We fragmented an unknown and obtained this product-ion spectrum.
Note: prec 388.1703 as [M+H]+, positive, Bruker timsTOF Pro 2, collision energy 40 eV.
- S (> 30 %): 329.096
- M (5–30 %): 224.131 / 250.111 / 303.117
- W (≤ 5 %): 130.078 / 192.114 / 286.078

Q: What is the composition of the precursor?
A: C20H26N3O3S+
Q: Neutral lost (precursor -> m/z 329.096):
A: C3H9N
Q: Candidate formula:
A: C20H25N3O3S
Q: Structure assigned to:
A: 6-(7-methanesulfonyl-2,3,4,5-tetrahydro-1H-3-benzazepin-3-yl)-N-propylpyridine-3-carboxamide
Q: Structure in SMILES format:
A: CCCNC(=O)c1ccc(N2CCc3ccc(S(C)(=O)=O)cc3CC2)nc1
